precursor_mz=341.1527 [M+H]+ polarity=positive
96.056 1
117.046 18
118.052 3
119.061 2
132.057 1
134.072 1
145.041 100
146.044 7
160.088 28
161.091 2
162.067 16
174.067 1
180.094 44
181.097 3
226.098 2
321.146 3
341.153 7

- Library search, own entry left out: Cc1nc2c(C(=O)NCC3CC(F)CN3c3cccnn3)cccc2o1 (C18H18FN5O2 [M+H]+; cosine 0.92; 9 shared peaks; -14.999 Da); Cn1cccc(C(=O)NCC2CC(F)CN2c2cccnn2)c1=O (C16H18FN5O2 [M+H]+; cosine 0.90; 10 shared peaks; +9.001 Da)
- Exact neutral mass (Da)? 340.1448
- Formula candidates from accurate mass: C17H17FN6O (+1.9 ppm), C9H18F6N6O (+2.3 ppm), C13H26Cl2N4O2 (+6.3 ppm); 59 CHNOPSFCl formulas within 10 ppm
- Neutral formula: C17H17FN6O
- Fragmentation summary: 321.146 C17H17N6O+, 180.094 C9H11FN3+, 162.067 C8H8N3O+, 145.041 C8H5N2O+
- Sum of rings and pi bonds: 12
- Give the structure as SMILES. O=C(NCC1CC(F)CN1c1cccnn1)c1ccc2nccn2c1
- Which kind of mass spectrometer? Bruker timsTOF Pro 2
- Which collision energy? 40 eV
- Collision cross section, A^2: 181.0
